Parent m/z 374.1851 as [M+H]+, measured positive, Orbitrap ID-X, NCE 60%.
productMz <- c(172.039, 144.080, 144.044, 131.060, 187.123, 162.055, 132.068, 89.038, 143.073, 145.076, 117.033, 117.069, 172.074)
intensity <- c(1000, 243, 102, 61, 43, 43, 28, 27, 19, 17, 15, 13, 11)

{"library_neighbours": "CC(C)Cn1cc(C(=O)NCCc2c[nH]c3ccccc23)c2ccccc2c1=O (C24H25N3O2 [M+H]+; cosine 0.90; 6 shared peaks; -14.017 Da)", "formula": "C23H23N3O2", "precursor_ion": "C23H24N3O2+", "fragments": "187.123 C12H15N2+, 172.039 C10H6NO2+, 144.080 C10H10N+, 144.044 C9H6NO+", "rdbe": "14", "class": "Isoquinolones and derivatives", "smiles": "CC(C)n1cc(C(=O)NCCc2c[nH]c3ccccc23)c2ccccc2c1=O"}
